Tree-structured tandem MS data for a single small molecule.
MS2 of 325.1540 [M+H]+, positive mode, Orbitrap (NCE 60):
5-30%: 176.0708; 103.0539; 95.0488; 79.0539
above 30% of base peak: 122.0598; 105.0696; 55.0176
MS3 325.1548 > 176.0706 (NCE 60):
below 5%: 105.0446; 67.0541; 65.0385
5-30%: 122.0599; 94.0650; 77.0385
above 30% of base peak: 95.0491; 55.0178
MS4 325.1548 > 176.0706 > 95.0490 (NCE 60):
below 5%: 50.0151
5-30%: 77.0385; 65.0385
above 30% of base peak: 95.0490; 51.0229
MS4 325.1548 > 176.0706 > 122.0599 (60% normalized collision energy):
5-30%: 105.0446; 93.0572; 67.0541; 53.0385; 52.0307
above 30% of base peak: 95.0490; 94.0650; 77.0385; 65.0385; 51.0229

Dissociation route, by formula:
C19H21N2O3+ -(C9H11NO)-> C10H10NO2+ -(C4H3NO)-> C6H7O+
C19H21N2O3+ -(C9H11NO)-> C10H10NO2+ -(C3H2O)-> C7H8NO+
formula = C19H20N2O3
name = 2-(4-oxo-2,3-dihydro-1,5-benzoxazepin-5-yl)-N-[(1S)-1-phenylethyl]acetamide
smiles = CC(NC(=O)CN1C(=O)CCOc2ccccc21)c1ccccc1
